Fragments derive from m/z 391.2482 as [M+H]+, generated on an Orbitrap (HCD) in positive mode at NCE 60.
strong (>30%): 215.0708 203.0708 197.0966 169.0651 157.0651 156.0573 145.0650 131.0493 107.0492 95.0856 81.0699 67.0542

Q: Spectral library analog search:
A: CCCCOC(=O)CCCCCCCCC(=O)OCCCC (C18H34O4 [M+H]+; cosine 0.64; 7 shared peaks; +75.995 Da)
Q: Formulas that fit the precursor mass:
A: C23H34O5 (+0.8 ppm), C13H32F2N6O5 (+1.8 ppm), C24H30N4O (-2.7 ppm), C17H35N4O4P (+3.4 ppm); 20 CHNOPSFCl formulas within 5 ppm
Q: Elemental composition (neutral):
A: C23H34O5
Q: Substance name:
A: Treprostinil
Q: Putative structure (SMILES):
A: CCCCCC(O)CCC1C(O)CC2Cc3c(cccc3OCC(=O)O)CC21
